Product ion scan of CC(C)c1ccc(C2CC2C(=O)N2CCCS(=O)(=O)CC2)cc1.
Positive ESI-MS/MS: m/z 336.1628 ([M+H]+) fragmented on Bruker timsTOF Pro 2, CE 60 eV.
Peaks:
127.0546	999	C10H7+
117.0701	383	C9H9+
115.0545	255	C9H7+
145.0653	170	C10H9O+
91.0545	115	C7H7+
77.0388	24	C6H5+
155.0610	23
